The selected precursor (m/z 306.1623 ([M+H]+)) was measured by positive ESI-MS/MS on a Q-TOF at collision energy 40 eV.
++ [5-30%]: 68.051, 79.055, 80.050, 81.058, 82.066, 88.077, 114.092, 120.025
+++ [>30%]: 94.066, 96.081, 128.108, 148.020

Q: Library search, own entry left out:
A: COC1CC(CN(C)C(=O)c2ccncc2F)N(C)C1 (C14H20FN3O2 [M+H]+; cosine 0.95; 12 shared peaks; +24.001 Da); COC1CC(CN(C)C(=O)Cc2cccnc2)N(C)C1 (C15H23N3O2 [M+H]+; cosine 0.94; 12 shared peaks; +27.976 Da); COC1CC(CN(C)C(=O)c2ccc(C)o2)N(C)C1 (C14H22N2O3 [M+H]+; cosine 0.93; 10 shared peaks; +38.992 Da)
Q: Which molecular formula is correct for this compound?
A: C16H20FN3O2
Q: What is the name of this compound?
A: 3-cyano-4-fluoro-N-{[(2S,4S)-4-methoxy-1-methylpyrrolidin-2-yl]methyl}-N-methylbenzamide
Q: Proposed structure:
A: O(C)C1CC(CN(C)C(=O)c2ccc(F)c(C#N)c2)N(C)C1
